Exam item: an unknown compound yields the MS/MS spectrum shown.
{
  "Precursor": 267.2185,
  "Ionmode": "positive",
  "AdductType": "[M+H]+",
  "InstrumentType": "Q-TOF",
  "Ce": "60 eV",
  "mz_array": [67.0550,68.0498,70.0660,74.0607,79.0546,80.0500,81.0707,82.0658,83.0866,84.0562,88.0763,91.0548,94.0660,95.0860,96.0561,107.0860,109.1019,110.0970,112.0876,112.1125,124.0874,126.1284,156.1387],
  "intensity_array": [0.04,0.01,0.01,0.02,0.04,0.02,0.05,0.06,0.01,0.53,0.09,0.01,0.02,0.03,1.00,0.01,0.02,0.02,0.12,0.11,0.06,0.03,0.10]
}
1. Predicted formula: C14H26N4O
2. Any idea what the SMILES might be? CCn1nnc(C)c1CN1CC(C)(C)CCC1CO
3. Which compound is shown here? {1-[(1-ethyl-4-methyl-1H-1,2,3-triazol-5-yl)methyl]-5,5-dimethylpiperidin-2-yl}methanol
